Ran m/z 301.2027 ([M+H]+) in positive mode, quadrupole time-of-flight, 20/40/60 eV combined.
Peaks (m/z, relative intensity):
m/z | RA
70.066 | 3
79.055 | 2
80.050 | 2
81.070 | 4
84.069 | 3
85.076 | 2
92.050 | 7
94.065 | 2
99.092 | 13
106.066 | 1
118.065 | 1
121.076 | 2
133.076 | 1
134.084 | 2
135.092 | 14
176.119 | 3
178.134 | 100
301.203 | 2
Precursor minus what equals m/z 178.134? C7H9NO. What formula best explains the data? C17H24N4O. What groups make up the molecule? tertiary amine, urea, pyridine, piperazine. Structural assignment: C1CN(Cc2ccccn2)CCN1C(=O)NC1C=CCCC1.
